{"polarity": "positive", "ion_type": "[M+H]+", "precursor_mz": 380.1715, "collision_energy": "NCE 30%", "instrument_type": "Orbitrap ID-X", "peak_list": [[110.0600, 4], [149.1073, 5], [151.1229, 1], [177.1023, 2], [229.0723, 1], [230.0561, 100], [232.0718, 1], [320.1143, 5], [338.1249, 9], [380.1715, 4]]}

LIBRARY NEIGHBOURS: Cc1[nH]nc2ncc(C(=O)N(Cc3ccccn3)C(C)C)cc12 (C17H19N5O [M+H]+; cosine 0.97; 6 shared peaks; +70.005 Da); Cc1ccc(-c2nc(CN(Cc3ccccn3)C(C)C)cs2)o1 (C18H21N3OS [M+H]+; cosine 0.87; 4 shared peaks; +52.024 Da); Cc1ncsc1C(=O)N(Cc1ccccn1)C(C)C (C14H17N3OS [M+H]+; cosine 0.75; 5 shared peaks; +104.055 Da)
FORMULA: C20H21N5O3
SMILES: c1(CN(C(=O)c2cnc3c(c2)c(=O)[nH]c(=O)n3C2CC2)C(C)C)ccccn1
